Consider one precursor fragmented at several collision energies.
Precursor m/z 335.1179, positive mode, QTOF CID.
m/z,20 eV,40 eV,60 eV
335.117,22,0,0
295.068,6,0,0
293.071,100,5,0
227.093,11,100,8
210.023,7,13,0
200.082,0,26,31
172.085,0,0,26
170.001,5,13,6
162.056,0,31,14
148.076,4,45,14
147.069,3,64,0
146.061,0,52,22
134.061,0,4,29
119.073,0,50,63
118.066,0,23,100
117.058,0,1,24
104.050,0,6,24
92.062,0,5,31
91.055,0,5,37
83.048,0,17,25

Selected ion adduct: [M+H-H2O]+. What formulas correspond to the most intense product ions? 293.071 C12H11ClFN6+. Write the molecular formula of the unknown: C15H18ClFN6O. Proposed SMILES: COC1CC(CNc2ncc(Cl)cc2F)N(c2cc(N)ncn2)C1. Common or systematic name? 6-[(2R,4R)-2-{[(5-chloro-3-fluoropyridin-2-yl)amino]methyl}-4-methoxypyrrolidin-1-yl]pyrimidin-4-amine.
